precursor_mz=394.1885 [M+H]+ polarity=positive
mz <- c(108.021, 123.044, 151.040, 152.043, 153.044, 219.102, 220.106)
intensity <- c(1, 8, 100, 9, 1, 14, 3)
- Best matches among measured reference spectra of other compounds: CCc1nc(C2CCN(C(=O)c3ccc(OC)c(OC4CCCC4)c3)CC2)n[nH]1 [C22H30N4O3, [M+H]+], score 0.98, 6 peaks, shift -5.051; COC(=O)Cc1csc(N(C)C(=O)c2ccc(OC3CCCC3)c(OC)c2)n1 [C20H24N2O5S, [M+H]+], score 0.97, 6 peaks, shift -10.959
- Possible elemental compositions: C21H23N5O3 (+2.9 ppm), C15H24N9O2P (+5.5 ppm), C20H27NO7 (+6.3 ppm), C16H31F4NOS2 (+7.4 ppm), C21H28FNO3S (+9.7 ppm); 80 CHNOPSFCl formulas within 10 ppm
- Formula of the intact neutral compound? C21H23N5O3
- Peak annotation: 219.102 C13H15O3+, 151.040 C8H7O3+, 123.044 C7H7O2+
- SMILES: c1cc(NC(=O)c2ccc(OC)c(OC3CCCC3)c2)n(-c2ccc(C)nn2)n1
- Which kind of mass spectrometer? Bruker timsTOF Pro 2
- Energy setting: 40 eV
- CCS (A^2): 202.2
